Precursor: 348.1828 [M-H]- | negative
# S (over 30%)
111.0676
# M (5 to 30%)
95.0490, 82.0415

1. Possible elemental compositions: C12H24F5N5O (-0.1 ppm), C20H23N5O (-0.5 ppm), C14H28ClF4N3 (-2.0 ppm), C14H28ClN5O3 (+5.8 ppm); 27 CHNOPSFCl formulas within 10 ppm
2. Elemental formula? C20H23N5O
3. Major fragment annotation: 111.0676 C4H7N4-, 82.0415 C3H4N3-
4. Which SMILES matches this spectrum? Cc1cccc(C(NC(=O)NCc2nc(C)n[nH]2)c2cccc(C)c2)c1
5. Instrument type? Bruker timsTOF Pro 2
6. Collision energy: 40 eV
7. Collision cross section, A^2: 204.7
